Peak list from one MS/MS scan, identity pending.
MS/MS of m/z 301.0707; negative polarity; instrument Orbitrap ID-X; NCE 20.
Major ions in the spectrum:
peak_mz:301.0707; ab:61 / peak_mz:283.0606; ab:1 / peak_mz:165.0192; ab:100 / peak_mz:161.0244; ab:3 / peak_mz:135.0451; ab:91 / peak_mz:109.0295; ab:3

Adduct [M-H]- -> M = 301.0707 + 1.0073 = 302.0780 Da
Exam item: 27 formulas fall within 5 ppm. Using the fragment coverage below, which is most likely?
C10H15N4O5P -0.1 ppm, 100%
C8H17F2N4O2PS +0.6 ppm, 100%
C11H15ClN4O4 -0.7 ppm, 100%
C14H16F2O3S -2.8 ppm, 100%
C16H14O6 -3.5 ppm, 100%
Tied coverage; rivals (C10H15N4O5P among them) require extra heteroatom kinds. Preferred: C16H14O6, -3.5 ppm, RDBE 10.
Interpreting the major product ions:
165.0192 C8H5O4-, loss of C8H8O2
135.0451 C8H7O2-, loss of C8H6O4
109.0295 C6H5O2-, loss of C10H8O4
Which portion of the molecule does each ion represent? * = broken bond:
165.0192 *Oc1cc(OC)cc(O)c1C(*)=O
135.0451 *CC(*)c1cc(O)cc(O)c1
109.0295 *c1cc(O)cc(O)c1
Structural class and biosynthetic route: Shikimates and Phenylpropanoids > Flavonoids
What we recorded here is Blumeatin, with formula C16H14O6 and SMILES COc1cc(O)c2c(c1)OC(c1cc(O)cc(O)c1)CC2=O.
